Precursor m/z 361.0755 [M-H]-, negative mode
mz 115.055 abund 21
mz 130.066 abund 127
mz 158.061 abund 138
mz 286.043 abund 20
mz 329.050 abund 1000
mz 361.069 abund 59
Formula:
C18H16ClFN2O3
What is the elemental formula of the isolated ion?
C18H15ClFN2O3-
List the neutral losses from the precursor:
CH4O (methanol) to 329.050
What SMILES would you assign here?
COC(=O)N1CCc2ccccc2C1C(=O)Nc1ccc(F)c(Cl)c1
MS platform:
Orbitrap ID-X
CE:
NCE 30
